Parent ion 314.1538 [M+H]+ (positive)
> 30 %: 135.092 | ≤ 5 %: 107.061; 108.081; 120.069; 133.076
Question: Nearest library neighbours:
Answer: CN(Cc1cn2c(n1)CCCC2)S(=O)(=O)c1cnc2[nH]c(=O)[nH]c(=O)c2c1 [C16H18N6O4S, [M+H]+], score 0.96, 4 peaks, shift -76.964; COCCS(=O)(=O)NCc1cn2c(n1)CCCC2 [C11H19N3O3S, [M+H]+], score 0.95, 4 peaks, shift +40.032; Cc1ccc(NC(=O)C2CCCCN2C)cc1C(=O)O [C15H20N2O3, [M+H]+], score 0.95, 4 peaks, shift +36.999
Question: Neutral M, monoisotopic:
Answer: 313.1460
Question: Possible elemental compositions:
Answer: C14H23N3O3S (+1.6 ppm), C8H24N7O2PS (+4.9 ppm), C12H22F3N3OS (+9.4 ppm); 34 CHNOPSFCl formulas within 10 ppm
Question: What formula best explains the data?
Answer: C14H23N3O3S
Question: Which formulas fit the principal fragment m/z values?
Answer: 135.092 C8H11N2+
Question: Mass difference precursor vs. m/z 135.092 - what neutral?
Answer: C6H13NO3S
Question: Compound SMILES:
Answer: O=S(=O)(CC1CCOCC1)NCc1cn2c(n1)CCCC2
Question: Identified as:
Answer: N-({5H,6H,7H,8H-imidazo[1,2-a]pyridin-2-yl}methyl)-1-(oxan-4-yl)methanesulfonamide
Question: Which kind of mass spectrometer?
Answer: Bruker timsTOF Pro 2
Question: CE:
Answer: 40 eV
Question: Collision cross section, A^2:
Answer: 247.9
